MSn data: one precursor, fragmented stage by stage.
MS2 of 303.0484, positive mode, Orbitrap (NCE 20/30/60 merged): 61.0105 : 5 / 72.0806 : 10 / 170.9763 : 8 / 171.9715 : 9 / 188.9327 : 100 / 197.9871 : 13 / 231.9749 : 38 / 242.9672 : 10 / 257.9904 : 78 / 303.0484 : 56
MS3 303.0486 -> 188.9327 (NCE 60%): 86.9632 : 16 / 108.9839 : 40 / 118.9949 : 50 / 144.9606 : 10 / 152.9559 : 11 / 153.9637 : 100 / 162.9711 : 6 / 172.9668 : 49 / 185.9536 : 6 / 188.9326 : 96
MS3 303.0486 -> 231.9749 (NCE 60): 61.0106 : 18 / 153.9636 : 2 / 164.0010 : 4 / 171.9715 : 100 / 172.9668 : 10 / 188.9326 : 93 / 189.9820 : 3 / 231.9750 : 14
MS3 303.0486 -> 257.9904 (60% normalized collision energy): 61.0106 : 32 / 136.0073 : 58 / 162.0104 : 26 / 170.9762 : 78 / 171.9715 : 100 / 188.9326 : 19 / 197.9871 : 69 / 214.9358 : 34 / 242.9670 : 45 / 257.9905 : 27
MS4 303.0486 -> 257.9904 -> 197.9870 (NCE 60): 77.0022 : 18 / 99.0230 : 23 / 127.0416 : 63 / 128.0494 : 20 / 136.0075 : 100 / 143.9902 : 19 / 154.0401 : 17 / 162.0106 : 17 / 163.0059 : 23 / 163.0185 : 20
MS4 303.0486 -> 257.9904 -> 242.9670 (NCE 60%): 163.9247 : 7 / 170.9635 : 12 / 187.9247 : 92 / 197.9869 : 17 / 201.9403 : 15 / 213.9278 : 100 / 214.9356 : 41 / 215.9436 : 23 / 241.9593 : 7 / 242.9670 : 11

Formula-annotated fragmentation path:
C13H17Cl2N2S+ -(C6H14N2)-> C7H3Cl2S+
C13H17Cl2N2S+ -(C4H9N)-> C9H8Cl2NS+
C13H17Cl2N2S+ -(C2H7N)-> C11H10Cl2NS+ -(C2H4S)-> C9H6Cl2N+
C13H17Cl2N2S+ -(C2H7N)-> C11H10Cl2NS+ -(CH3)-> C10H7Cl2NS+
- What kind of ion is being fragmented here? [M+H]+
- Composition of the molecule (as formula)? C13H16Cl2N2S
- SMILES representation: C1CN(C(=S)c2ccc(Cl)c(Cl)c2)CCN1CC
